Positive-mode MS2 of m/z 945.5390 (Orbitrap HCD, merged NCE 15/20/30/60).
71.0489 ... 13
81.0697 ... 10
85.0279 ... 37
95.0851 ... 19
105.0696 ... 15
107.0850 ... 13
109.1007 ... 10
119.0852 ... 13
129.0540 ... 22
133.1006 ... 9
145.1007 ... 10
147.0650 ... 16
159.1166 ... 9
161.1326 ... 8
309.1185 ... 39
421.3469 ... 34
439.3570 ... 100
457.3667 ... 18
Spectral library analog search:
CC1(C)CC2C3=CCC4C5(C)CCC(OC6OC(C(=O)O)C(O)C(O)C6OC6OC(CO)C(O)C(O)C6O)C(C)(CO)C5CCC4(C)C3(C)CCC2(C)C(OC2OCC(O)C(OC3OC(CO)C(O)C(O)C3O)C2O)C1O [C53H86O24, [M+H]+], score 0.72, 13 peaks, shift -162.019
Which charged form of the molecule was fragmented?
[M+H]+
Top-ranked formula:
C48H80O18
Top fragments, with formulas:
439.3570 C30H47O2+, 421.3469 C30H45O+, 85.0279 C4H5O2+
Assigned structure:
CC1OC(OC2C(COC3OC(CO)C(O)C(O)C3O)OC(OC3CCC4(C)C(CCC5(C)C4CC=C4C6CC(C)(C)CCC6(CO)C(O)CC45C)C3(C)CO)C(O)C2O)C(O)C(O)C1O
What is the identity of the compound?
Nepasaikosaponin k
